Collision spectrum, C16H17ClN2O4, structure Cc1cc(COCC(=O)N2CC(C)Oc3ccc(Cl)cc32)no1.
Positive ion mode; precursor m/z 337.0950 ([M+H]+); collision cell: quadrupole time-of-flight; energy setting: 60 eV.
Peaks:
{"peakList": [[196.0532,7],[168.0222,9],[161.0823,5],[160.0769,7],[154.0066,26],[146.0606,21],[126.9951,4],[118.0657,4],[114.0558,4],[99.0003,4],[96.0455,100],[77.0397,4]]}
